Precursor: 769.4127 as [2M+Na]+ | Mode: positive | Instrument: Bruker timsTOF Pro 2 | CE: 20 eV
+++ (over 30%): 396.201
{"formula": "C19H27N5O3"}
